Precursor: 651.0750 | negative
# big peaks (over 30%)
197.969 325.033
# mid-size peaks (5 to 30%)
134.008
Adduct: [2M-H]-
Formula: C13H14N2O4S2
Fragments: 197.969 C7H4NO2S2-, 134.008 C7H4NS-
Smiles: CC1CCC(C(=O)O)N1S(=O)(=O)c1cnc2ccsc2c1
Instrument: Bruker timsTOF Pro 2
Collision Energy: stepped 20/40/60 eV
Ccs: 228.7
